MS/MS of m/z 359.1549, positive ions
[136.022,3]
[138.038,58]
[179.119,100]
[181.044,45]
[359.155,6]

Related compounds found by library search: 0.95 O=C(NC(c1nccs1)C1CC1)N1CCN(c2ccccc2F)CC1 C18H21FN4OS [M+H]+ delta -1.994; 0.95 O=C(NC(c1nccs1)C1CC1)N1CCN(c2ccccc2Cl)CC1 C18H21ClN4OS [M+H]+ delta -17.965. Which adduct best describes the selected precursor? [M+H]+. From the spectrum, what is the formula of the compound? C18H22N4O2S. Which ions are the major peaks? 181.044 C8H9N2OS+; 179.119 C10H15N2O+; 138.038 C7H8NS+. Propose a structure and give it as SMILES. O=C(NC(c1nccs1)C1CC1)N1CCN(c2ccccc2O)CC1. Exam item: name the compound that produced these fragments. N-[cyclopropyl(1,3-thiazol-2-yl)methyl]-4-(2-hydroxyphenyl)piperazine-1-carboxamide. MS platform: Bruker timsTOF Pro 2. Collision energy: 20 eV.
